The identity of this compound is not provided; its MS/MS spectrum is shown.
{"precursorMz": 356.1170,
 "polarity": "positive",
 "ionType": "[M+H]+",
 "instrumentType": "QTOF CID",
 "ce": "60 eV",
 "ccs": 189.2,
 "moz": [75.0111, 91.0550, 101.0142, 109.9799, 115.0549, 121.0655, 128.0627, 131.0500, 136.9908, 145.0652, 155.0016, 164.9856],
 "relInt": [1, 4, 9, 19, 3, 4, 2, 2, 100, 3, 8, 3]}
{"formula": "C19H18ClN3O2", "smiles": "C1CN(C(=O)c2ncc(C#N)cc2Cl)CCC1c1cccc(OC)c1"}
